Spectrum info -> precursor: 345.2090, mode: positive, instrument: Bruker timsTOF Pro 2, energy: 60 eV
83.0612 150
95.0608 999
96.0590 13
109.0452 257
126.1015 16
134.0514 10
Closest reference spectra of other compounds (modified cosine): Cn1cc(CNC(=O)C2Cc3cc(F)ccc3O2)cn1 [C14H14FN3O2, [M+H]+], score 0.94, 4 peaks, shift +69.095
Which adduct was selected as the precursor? [M+H]+
Formulas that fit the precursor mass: C19H25FN4O (+1.4 ppm), C19H28N4S (-5.1 ppm), C14H31F2N2O3P (-6.7 ppm), C11H26F2N6O4 (+9.8 ppm); 33 CHNOPSFCl formulas within 10 ppm
Proposed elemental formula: C19H25FN4O
Write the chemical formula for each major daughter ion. 109.0452 C7H6F+; 95.0608 C5H7N2+; 83.0612 C4H7N2+
From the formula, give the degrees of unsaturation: 9
What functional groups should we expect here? urea, benzene ring, pyrazole, aryl fluoride
Top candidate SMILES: c1(F)ccc(C2CCC(NC(=O)N(C)Cc3cnn(C)c3)CC2)cc1
Proper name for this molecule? 1-[4-(4-fluorophenyl)cyclohexyl]-3-methyl-3-[(1-methyl-1H-pyrazol-4-yl)methyl]urea
